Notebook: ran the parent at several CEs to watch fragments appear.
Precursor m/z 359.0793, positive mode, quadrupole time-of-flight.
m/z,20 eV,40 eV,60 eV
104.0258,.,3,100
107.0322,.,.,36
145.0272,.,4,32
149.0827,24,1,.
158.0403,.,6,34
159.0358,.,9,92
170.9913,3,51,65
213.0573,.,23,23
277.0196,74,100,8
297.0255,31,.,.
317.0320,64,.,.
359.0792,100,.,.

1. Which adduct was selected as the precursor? [M+H]+
2. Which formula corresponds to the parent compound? C14H13F3N4O2S
3. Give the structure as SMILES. c1(C#N)cn(C(C)C)nc1NS(=O)(=O)c1ccccc1C(F)(F)F
